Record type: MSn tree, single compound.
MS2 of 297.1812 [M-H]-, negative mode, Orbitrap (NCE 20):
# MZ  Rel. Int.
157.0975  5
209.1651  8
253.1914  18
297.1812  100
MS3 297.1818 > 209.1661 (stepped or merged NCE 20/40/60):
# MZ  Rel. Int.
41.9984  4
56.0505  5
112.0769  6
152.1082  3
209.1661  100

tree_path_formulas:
C15H25N2O4- -(C3H4O3)-> C12H21N2O-
Question: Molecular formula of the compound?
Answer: C15H26N2O4
Question: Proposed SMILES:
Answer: CC1OC(C)C(C(=O)N2CCCN(CC(=O)O)CC2)C1C
